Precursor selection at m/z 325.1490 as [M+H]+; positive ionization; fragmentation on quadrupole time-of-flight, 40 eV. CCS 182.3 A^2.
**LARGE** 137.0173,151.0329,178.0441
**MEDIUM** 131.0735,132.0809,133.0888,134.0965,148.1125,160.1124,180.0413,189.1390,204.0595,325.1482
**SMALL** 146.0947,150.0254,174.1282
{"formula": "C18H20N4S", "smiles": "Cc1cccc(N2CCN(c3ncnc4sccc34)CC2)c1C"}
